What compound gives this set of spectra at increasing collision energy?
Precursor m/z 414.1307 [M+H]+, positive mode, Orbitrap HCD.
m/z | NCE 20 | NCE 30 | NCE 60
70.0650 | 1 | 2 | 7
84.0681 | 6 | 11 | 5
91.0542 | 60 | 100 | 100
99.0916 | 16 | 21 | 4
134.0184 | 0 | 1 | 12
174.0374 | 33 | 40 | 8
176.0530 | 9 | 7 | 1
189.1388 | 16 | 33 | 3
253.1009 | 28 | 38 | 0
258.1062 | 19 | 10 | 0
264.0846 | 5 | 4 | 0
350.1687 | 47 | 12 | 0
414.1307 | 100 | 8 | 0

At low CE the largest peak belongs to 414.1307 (C21H24N3O2S2+); by high CE, 91.0542 (C7H7+) is largest.
FRAGMENTS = 258.1062 C14H16N3S+, 174.0374 C10H8NS+, 99.0916 C5H11N2+, 91.0542 C7H7+, 84.0681 C4H8N2+
FORMULA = C21H23N3O2S2
SMILES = O=S(=O)(Cc1ccccc1)N1CCN(Cc2nc(-c3ccccc3)cs2)CC1
